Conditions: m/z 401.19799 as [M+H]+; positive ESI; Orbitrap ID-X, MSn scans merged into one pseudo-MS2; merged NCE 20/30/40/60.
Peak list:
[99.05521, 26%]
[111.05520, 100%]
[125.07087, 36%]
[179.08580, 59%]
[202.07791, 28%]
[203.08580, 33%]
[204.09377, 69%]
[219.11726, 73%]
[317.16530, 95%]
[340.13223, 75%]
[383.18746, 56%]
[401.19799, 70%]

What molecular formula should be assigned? C24H24N4O2. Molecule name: SHIN1. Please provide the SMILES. Cc1[nH]nc2c1C(c1cc(CO)cc(-c3ccccc3)c1)(C(C)C)C(C#N)=C(N)O2.
